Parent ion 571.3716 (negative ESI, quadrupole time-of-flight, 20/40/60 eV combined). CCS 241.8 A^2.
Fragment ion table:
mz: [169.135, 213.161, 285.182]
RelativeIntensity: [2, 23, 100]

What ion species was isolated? [2M-H]-
Determine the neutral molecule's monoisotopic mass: 286.1893
Which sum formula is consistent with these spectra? C14H26N2O4
What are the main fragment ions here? 285.182 C14H25N2O4-; 213.161 C11H21N2O2-
Name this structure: 3-[2-(2,6-dimethylmorpholin-4-yl)-3-methylbutanamido]propanoic acid
Any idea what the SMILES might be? CC1CN(C(C(=O)NCCC(=O)O)C(C)C)CC(C)O1
